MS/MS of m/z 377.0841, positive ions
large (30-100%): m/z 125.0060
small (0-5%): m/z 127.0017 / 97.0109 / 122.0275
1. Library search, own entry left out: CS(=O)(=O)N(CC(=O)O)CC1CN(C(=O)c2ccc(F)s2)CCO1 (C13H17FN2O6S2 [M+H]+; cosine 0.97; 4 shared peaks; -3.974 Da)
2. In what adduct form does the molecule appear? [M+H]+
3. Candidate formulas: C9H19Cl2FN8OS (+1.2 ppm), C14H20N2O6S2 (+1.4 ppm), C13H15F2N4O5P (+5.3 ppm), C14H14F6O5 (+6.1 ppm), C15H16ClF3N4S (+8.5 ppm); 169 CHNOPSFCl formulas within 10 ppm
4. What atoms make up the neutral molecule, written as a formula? C14H20N2O6S2
5. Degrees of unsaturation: 6
6. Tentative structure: Cc1ccc(C(=O)N2CCOC(CN(CC(=O)O)S(C)(=O)=O)C2)s1
7. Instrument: Bruker timsTOF Pro 2
8. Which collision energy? 40 eV
9. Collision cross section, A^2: 179.7
